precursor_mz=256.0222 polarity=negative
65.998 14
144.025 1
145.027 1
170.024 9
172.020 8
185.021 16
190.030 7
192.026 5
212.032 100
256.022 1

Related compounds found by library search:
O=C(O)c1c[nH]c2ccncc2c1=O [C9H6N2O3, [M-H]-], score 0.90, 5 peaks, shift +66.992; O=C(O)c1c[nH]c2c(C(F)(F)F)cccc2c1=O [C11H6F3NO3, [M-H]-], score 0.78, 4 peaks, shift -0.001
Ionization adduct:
[M-H]-
Candidate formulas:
C7H5F2N7S (-0.2 ppm), C9H11N3O2S2 (+0.8 ppm), C9H3N7O3 (-1.0 ppm), C11H6F3NO3 (-2.0 ppm), C5H7F3N5O2P (+2.1 ppm); 15 CHNOPSFCl formulas within 5 ppm
What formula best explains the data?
C11H6F3NO3
Assign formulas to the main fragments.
212.032 C10H5F3NO-, 170.024 C10H4NO2-, 65.998 C3NO-
What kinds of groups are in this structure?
carboxylic acid, benzene ring, trifluoromethyl
Inferred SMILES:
C(=O)(O)c1cnoc1-c1ccccc1C(F)(F)F
Can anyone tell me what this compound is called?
5-[2-(trifluoromethyl)phenyl]-1,2-oxazole-4-carboxylic acid
Instrument:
Orbitrap ID-X
Energy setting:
20% (normalized)
